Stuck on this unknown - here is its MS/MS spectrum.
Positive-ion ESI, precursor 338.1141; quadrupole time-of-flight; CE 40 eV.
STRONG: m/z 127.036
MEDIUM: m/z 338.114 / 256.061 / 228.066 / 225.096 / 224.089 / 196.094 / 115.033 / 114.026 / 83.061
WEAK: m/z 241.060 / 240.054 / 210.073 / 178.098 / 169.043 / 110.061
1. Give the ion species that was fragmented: [M+H]+
2. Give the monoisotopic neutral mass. 337.1060
3. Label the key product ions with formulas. 225.096 C12H13F2NO+; 224.089 C12H12F2NO+; 196.094 C11H12F2N+; 127.036 C7H5F2+; 83.061 C4H7N2+
4. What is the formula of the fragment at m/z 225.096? C12H13F2NO+
5. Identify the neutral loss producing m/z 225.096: C4H5N2S
6. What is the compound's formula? C16H17F2N3OS
7. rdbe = 9
8. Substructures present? lactam; thioether; benzene ring; imidazole; aryl fluoride
9. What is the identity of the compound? 1-[(2,4-difluorophenyl)methyl]-3-[(1-methyl-1H-imidazol-2-yl)sulfanyl]piperidin-2-one
10. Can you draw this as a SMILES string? n1(C)ccnc1SC1CCCN(Cc2ccc(F)cc2F)C1=O
